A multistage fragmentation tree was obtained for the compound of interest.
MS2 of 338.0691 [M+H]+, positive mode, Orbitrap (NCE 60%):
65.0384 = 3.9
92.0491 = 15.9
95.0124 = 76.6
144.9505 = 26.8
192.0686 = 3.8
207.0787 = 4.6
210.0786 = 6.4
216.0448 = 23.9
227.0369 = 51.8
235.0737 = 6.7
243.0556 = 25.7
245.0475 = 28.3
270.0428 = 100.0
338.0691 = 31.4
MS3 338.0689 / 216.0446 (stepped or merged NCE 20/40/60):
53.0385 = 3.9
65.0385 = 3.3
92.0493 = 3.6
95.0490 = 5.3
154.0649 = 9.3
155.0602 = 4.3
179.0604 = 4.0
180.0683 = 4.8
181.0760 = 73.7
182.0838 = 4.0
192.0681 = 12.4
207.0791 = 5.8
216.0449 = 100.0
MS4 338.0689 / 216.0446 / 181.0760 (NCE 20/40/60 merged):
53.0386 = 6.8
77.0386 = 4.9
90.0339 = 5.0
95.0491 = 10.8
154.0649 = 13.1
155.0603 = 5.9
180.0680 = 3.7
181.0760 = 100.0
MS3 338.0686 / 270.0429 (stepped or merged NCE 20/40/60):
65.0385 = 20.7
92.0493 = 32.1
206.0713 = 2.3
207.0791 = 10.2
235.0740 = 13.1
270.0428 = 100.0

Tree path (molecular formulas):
C18H13ClN3O2+, minus C4H4O gives C14H9ClN3O+
Elemental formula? C18H12ClN3O2
Assigned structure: O=C(Nc1ccc(Cl)c(-c2nc3ccccc3[nH]2)c1)c1ccco1
